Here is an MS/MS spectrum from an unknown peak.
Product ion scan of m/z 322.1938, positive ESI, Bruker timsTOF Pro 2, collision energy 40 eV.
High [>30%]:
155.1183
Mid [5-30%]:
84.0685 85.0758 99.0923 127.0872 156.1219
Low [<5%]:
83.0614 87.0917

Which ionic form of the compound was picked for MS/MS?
[M+H]+
Predicted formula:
C17H24FN3O2
Which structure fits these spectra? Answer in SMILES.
CN(Cc1ccccc1F)C(=O)C1(N2CCNCC2)CCOC1
